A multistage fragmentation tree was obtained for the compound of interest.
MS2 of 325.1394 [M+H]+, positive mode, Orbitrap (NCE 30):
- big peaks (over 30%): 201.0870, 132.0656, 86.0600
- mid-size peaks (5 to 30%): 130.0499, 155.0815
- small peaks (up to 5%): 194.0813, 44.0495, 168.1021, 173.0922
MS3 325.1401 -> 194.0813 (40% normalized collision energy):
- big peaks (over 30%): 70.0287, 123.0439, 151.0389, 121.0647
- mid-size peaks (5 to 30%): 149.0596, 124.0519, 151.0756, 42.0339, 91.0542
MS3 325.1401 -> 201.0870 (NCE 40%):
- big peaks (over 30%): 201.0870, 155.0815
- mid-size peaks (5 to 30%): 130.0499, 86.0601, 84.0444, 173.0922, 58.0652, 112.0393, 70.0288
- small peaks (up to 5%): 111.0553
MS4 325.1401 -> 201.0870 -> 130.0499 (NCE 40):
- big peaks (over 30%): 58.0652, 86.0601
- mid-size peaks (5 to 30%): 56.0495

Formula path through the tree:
C15H21N2O6+ -(C5H9NO3)-> C10H12NO3+
C15H21N2O6+ -(C7H8O2)-> C8H13N2O4+ -(C3H5NO)-> C5H8NO3+
1. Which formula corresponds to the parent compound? C15H20N2O6
2. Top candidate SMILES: COc1ccc(OCCNC(=O)N2CCOC(C(=O)O)C2)cc1
